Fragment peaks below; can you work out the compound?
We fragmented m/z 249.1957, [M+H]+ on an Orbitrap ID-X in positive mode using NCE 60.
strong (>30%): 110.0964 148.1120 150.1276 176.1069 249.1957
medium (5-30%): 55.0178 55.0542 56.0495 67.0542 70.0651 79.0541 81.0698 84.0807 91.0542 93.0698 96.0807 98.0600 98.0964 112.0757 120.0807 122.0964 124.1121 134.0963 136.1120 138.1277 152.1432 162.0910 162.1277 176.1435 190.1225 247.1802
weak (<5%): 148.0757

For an [M+H]+ ion, the uncharged species has mass 249.1957 - 1.0073 = 248.1884 Da.
Candidates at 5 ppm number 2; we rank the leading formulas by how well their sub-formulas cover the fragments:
C15H24N2O -1.8 ppm, 100%
C8H21FN8 +4.4 ppm, 61%
m/z 176.1069 fits C15H24N2O (as C11H14NO+) and rules out C8H21FN8.
Since C15H24N2O explains more fragment intensity than any rival, it was chosen (-1.8 ppm, RDBE 5).
Here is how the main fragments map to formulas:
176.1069 C11H14NO+, loss of C4H11N
150.1276 C10H16N+, loss of C5H9NO
148.1120 C10H14N+, loss of C5H11NO
112.0757 C6H10NO+, loss of C9H15N
110.0964 C7H12N+, loss of C8H13NO
Interpreted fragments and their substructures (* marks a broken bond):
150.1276 *CC1CCCN2CCCC(*)C12
148.1120 *CC1CCCN2CCCC(*)C12
112.0757 *CN1C(=O)CCCC1*
Verdict: O=C1CCCC2C3CCCN4CCCC(CN12)C34 (formula C15H24N2O).
What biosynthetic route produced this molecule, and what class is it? Alkaloids > Lysine alkaloids
